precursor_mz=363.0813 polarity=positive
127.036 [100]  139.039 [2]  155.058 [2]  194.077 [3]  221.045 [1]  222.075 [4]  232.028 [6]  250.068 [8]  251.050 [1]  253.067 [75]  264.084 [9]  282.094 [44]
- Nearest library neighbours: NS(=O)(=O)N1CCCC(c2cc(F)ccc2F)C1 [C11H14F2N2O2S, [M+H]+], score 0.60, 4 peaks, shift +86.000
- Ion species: [M+NH4]+
- Formulas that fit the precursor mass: C7H16ClF4N5S2 (+0.9 ppm), C14H13F2NO5S (-2.2 ppm), C10H12F4N3O4P (-7.8 ppm), C13H14ClFN3O3P (+8.5 ppm); 102 CHNOPSFCl formulas within 10 ppm
- Anyone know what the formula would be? C14H13F2NO5S
- Write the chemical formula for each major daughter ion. 232.028 C8H10NO5S+, 127.036 C7H5F2+
- Translate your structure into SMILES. o1c(C(=O)OC)ccc1S(=O)(=O)N(C)Cc1ccc(F)c(F)c1
- Instrument: Bruker timsTOF Pro 2
- CE: 20 eV
- CCS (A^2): 172.4
